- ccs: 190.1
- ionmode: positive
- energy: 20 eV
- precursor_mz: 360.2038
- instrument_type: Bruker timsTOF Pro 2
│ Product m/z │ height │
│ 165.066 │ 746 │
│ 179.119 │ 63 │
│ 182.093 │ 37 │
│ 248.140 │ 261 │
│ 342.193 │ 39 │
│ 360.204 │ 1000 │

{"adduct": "[M+H]+", "formula": "C18H25N5O3", "smiles": "CCn1cc(OC2CCCC2NC(=O)c2nn3c(c2C)OCCC3)cn1"}
